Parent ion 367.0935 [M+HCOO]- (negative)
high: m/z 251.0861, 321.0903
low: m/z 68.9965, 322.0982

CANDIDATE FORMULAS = C11H20ClN4O3P (-2.7 ppm), C13H17F3N2O2S (-3.1 ppm), C21H16ClF (+8.8 ppm), C8H17F3N4O4S (+9.4 ppm); 74 CHNOPSFCl formulas within 10 ppm
FORMULA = C13H17F3N2O2S
FRAGMENTS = 321.0903 C13H16F3N2O2S-; 251.0861 C12H15N2O2S-
RDBE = 5
SMILES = O=C(NC1CCN(CC(O)C(F)(F)F)CC1)c1ccsc1
NAME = N-[1-(3,3,3-trifluoro-2-hydroxypropyl)piperidin-4-yl]thiophene-3-carboxamide
INSTRUMENT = Bruker timsTOF Pro 2
COLLISION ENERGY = 20 eV
CCS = 175.4
